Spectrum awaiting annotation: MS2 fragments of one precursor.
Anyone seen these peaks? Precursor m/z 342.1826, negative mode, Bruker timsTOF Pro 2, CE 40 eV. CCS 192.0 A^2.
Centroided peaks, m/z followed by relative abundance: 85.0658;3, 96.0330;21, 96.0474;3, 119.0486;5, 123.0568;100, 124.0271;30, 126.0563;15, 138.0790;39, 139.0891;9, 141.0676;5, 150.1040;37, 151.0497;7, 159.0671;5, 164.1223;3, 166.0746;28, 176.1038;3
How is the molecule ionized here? [M-H]-. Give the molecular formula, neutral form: C19H25N3O3. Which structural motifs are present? methoxy, urea, benzene ring, pyrrolidine. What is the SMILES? COc1ccc(C2CCN(C(=O)Nc3c(C)noc3C(C)C)C2)cc1.
